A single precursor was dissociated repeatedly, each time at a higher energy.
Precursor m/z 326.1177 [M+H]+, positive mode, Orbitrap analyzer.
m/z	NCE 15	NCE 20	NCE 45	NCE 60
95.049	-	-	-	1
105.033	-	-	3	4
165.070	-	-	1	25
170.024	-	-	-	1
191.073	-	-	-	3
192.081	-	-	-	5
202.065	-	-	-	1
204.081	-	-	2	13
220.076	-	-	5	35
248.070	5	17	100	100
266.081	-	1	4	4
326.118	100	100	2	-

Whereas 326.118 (C22H16NO2+) is the most intense fragment under gentle conditions, 248.070 (C16H10NO2+) prevails under harsh ones.
fragments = 248.070 C16H10NO2+, 220.076 C15H10NO+, 204.081 C15H10N+
formula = C22H15NO2
smiles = O=c1c(C(=O)c2ccccc2)c(-c2ccccc2)[nH]c2ccccc12
